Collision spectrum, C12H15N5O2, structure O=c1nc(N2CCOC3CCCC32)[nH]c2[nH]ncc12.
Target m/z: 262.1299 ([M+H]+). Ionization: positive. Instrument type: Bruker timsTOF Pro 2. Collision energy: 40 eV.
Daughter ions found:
strong (>30%): 135.031 [C5H3N4O+] 161.047 [C7H5N4O+] 178.073 [C7H8N5O+]
medium (5-30%): 110.036 122.036 122.072 134.036 136.015 136.052 176.083 179.057 [C7H7N4O2+] 201.077 [C10H9N4O+] 262.131 [C12H16N5O2+]
weak (<5%): 79.030 84.081 [C5H10N+] 148.090 149.047 [C6H5N4O+] 150.067 196.082 [C7H10N5O2+]
Ion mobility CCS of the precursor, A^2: 159.4
